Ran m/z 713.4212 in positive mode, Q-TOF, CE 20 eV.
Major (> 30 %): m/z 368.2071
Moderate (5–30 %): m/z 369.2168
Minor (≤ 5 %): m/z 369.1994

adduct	[2M+Na]+
neutral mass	345.2165
formula	C18H27N5O2
rdbe	8
